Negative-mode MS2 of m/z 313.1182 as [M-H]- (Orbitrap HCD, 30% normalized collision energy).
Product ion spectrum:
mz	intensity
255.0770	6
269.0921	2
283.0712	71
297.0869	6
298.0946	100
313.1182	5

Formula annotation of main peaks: 298.0946 C16H14N2O4-; 297.0869 C16H13N2O4-; 283.0712 C15H11N2O4-. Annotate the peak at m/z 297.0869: C16H13N2O4-. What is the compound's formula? C17H18N2O4. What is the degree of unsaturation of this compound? 10. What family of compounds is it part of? Organoheterocyclic compounds > Indoles and derivatives > Pyridoindoles. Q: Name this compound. DMCM. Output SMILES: CCc1c(C(=O)OC)ncc2[nH]c3cc(OC)c(OC)cc3c12.
